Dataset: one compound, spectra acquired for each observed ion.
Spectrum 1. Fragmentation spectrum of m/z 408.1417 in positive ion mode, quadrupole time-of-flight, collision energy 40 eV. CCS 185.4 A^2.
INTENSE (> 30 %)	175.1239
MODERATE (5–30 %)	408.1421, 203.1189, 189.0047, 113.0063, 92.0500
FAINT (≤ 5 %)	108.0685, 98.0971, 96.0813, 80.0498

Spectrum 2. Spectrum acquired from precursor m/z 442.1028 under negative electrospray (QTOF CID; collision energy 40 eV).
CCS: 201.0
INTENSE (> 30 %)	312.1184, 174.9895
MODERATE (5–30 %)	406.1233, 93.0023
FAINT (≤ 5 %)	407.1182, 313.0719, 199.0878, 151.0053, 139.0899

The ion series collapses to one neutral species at 407.1344 from 408.1417 as [M+H]+; 407.1334 from 442.1028 as [M+Cl]-.
FORMULA: C19H25N3O3S2
FRAGMENTS: from the [M+Cl]- precursor, 406.1233 C19H24N3O3S2-, 312.1184 C17H18N3OS-, 174.9895 C6H7O2S2-, 93.0023 C2H5O2S-
SMILES: CCS(=O)(=O)c1ccc(CNC(=O)C2CCCCN2Cc2ccncc2)s1
